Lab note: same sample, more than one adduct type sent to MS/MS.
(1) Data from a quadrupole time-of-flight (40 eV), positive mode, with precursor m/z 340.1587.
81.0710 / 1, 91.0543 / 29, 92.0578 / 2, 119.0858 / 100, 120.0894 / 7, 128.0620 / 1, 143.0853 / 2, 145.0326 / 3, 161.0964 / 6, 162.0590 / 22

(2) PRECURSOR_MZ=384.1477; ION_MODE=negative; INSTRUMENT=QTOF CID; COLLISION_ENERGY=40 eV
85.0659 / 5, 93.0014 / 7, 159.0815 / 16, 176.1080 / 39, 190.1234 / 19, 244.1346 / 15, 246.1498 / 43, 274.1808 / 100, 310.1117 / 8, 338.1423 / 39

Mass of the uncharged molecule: 339.1514 from 340.1587 as [M+H]+; 339.1495 from 384.1477 as [M+HCOO]-.
{"formula": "C17H25NO4S", "fragments": "from the [M+H]+ precursor, 162.0590 C6H12NO2S+, 161.0964 C11H13O+, 119.0858 C9H11+", "smiles": "CC(C)(CC(=O)NCC1(O)CCS(=O)(=O)CC1)c1ccccc1", "name": "N-[(4-hydroxy-1,1-dioxo-1lambda6-thian-4-yl)methyl]-3-methyl-3-phenylbutanamide"}
